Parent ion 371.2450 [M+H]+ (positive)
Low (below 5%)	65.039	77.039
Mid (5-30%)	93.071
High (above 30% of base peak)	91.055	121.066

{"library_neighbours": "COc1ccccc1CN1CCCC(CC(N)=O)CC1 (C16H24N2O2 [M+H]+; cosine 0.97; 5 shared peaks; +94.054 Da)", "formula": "C21H30N4O2", "precursor_ion": "C21H31N4O2+", "groups": "methoxy; tertiary amine; benzene ring; piperidine", "smiles": "COc1ccccc1CN1CCCC(n2ncc(N(C)C(C)C)cc2=O)C1", "instrument": "Bruker timsTOF Pro 2", "collision_energy": "60 eV", "ccs": "193.8"}
